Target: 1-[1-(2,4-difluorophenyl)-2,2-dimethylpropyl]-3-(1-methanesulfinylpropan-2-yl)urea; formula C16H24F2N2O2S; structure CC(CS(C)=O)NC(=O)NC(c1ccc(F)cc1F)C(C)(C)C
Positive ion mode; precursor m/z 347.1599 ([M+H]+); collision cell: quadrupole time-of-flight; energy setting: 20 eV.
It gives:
- high: 122.0640 / 283.1622
- mid: 104.0536 / 141.0518 / 148.0434 / 183.0987 / 347.1602
- low: 101.0717 / 127.0360 / 165.0698 / 200.1251
Ion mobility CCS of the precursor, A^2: 178.4
